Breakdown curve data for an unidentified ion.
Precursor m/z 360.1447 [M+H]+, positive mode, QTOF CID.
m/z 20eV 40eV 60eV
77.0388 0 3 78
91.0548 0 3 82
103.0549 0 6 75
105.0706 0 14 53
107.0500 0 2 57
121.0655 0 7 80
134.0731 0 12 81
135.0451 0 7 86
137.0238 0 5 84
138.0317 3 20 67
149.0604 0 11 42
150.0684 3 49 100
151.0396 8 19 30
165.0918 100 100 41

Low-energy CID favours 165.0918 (C10H13O2+), whereas high-energy CID favours 150.0684 (C9H10O2+).
Write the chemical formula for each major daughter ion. 165.0918 C10H13O2+; 151.0396 C8H7O3+; 150.0684 C9H10O2+; 149.0604 C9H9O2+; 137.0238 C7H5O3+; 135.0451 C8H7O2+; 134.0731 C9H10O+; 121.0655 C8H9O+. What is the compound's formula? C19H21NO6. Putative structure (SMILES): COc1ccc(CCNC(=O)COc2ccc3c(c2)OCO3)cc1OC.
